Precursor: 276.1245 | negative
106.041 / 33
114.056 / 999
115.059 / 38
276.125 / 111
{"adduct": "[M-H]-", "neutral_mass": "277.1314", "formula": "C15H19NO4", "fragments": "114.056 C5H8NO2-, 106.041 C7H6O-", "smiles": "CCOc1ccc(CC(=O)N2CCC(C(=O)O)C2)cc1", "instrument": "Bruker timsTOF Pro 2", "collision_energy": "20 eV", "ccs": "180.5"}
